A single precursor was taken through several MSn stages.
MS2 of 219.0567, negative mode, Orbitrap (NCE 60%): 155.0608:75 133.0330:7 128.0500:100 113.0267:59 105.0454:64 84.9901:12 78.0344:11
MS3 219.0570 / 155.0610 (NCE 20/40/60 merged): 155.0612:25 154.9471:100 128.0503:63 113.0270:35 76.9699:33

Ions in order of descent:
C11H8FN2O2-, minus CHFO2 gives C10H7N2-
{"adduct": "[M-H]-", "formula": "C11H9FN2O2", "smiles": "c1(-c2ccc(F)c(C(=O)O)c2)cnn(C)c1"}
